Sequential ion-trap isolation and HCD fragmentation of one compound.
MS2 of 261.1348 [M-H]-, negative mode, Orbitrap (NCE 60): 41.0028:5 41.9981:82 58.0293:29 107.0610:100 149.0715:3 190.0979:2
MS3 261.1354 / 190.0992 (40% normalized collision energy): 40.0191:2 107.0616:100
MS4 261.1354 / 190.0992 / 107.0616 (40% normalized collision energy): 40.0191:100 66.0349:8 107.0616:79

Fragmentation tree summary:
C13H17N4O2-, minus C3H5NO gives C10H12N3O-, minus C4H5NO gives C6H7N2-
Question: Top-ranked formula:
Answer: C13H18N4O2
Question: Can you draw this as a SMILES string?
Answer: Cc1ncc(C(=O)NC2(CC(N)=O)CCC2)c(C)n1
